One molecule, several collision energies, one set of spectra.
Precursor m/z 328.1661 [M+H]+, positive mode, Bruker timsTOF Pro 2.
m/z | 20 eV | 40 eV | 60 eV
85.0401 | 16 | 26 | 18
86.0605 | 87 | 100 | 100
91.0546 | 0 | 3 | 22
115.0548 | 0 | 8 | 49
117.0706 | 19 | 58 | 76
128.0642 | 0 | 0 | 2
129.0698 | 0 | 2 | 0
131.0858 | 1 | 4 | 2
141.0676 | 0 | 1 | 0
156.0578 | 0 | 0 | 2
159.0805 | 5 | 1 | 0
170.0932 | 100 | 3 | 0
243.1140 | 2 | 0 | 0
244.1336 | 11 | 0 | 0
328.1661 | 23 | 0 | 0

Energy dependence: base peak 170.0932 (C7H12N3O2+) at low CE -> 86.0605 (C4H8NO+) at high CE.
Question: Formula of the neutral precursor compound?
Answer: C18H21N3O3
Question: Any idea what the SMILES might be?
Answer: Cc1nnc(C2COCCN2C(=O)CCC=Cc2ccccc2)o1
